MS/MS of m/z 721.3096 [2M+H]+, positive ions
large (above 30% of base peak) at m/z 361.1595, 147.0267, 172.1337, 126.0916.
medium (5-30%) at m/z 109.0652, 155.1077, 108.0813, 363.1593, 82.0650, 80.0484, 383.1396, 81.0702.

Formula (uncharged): C19H24N2O3S
Ring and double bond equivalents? 9
Structure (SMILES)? N(Cc1csc2ccccc12)C(=O)NC1CC(OCC)C12CCCO2
Compound: 1-[(1-benzothiophen-3-yl)methyl]-3-{3-ethoxy-5-oxaspiro[3.4]octan-1-yl}urea
MS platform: Bruker timsTOF Pro 2
Which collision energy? stepped 20/40/60 eV
CCS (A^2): 269.4
